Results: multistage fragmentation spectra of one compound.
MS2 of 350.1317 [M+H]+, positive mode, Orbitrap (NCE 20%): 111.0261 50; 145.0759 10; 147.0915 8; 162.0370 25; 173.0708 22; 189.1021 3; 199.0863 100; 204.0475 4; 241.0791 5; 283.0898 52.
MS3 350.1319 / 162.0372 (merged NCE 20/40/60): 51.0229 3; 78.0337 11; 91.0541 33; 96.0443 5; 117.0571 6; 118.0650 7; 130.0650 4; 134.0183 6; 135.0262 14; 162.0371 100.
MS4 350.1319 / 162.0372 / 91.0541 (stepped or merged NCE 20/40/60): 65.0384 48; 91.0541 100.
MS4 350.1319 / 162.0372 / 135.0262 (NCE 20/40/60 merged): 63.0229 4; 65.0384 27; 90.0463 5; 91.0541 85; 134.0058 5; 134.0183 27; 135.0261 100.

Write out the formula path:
C20H20N3OS+, minus C11H12N2O gives C9H8NS+, minus CHN gives C8H7S+
Question: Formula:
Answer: C20H19N3OS
Question: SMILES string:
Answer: c1cc2c(ccn2C)cc1NC(=O)CC(c1ccsc1)n1cccc1
